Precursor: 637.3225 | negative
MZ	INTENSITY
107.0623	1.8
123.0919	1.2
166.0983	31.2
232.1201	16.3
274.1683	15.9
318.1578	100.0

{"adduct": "[2M-H]-", "formula": "C15H21N5O3", "smiles": "CC(C)(C)c1cc(C(=O)Nc2ccn(C(C)(C)C(=O)O)n2)[nH]n1", "instrument": "Bruker timsTOF Pro 2", "collision_energy": "20/40/60 eV combined", "ccs": "254.3"}
